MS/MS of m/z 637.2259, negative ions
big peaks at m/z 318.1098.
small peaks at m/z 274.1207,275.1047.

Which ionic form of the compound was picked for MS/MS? [2M-H]-. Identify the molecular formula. C15H17N3O5. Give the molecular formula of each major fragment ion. 318.1098 C15H16N3O5-. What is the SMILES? O=C(COCC1CCCO1)Nc1cccc(-c2noc(=O)[nH]2)c1. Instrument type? Bruker timsTOF Pro 2. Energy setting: 40 eV. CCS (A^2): 245.3.
